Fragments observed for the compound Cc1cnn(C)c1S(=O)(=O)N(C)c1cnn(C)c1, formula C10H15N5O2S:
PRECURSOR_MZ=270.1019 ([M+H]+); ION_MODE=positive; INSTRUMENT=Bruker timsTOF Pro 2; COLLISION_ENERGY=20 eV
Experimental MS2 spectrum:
83.061 / 2 "C4H7N2+"
97.077 / 21 "C5H9N2+"
110.072 / 83 "C5H8N3+"
161.038 / 100 "C5H9N2O2S+"
191.117 / 4
206.140 / 13
270.102 / 12 "C10H16N5O2S+"
